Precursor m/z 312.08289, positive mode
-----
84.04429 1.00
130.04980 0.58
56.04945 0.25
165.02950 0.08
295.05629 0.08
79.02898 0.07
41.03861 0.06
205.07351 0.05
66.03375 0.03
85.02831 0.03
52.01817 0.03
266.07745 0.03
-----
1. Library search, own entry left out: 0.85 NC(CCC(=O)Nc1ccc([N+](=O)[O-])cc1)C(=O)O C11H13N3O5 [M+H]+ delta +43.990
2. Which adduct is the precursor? [M+H]+
3. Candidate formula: C12H13N3O7
4. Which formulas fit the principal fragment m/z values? 295.05629 C12H11N2O7+, 165.02950 C7H5N2O3+, 130.04980 C5H8NO3+, 84.04429 C4H6NO+, 56.04945 C3H6N+
5. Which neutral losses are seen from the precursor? H3N (ammonia) to 295.05629
6. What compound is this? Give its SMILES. NC(CCC(=O)Nc1ccc([N+](=O)[O-])c(C(=O)O)c1)C(=O)O
7. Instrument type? Orbitrap ID-X, MSn scans merged into one pseudo-MS2
8. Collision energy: merged NCE 20/30/40/60
